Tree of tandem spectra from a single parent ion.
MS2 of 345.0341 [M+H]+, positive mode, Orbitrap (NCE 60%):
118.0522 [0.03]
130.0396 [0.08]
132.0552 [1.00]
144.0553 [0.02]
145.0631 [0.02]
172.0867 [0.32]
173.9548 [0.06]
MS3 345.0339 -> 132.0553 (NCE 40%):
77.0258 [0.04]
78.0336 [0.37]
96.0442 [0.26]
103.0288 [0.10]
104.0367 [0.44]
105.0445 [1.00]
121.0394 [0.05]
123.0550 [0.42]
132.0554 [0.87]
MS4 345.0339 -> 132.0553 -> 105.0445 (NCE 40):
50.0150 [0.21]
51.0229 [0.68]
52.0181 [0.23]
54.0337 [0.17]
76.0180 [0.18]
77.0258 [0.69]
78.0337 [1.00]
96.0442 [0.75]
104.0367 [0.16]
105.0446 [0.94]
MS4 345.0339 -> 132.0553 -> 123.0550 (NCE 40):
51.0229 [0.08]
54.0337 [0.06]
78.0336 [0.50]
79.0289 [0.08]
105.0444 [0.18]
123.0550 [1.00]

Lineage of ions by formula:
C15H14BrN4O+ -(C8H8BrNO)-> C7H6N3+ -(CHN)-> C6H5N2+
1. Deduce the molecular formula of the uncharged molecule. C15H13BrN4O
2. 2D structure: N#Cc1cc(N2CCC(Oc3ccncc3Br)C2)ccn1
3. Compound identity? 4-{3-[(3-bromopyridin-4-yl)oxy]pyrrolidin-1-yl}pyridine-2-carbonitrile
